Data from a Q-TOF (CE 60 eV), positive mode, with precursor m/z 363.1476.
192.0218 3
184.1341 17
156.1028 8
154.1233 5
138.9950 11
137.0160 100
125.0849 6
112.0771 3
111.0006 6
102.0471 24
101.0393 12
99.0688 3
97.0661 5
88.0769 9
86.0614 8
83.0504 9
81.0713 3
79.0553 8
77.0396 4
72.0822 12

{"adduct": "[M+H]+", "formula": "C19H23ClN2O3", "fragments": "184.1341 C10H18NO2+; 83.0504 C5H7O+; 72.0822 C4H10N+", "smiles": "Clc1cccc(-c2cnc(CN3CCOCC4(CCOCC4)C3)o2)c1"}
